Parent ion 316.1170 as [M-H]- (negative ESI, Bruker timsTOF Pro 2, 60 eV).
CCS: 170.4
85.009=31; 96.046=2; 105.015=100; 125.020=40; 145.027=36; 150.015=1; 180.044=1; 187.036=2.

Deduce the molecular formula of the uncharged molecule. C15H18F3NO3. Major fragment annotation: 145.027 C7H4F3-, 125.020 C7H3F2-, 105.015 C7H2F-. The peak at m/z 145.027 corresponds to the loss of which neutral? C8H13NO3. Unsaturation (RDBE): 6. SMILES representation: O=C(NC1(CCO)CCOCC1)c1ccc(F)c(C(F)F)c1. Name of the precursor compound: 3-(difluoromethyl)-4-fluoro-N-[4-(2-hydroxyethyl)oxan-4-yl]benzamide.
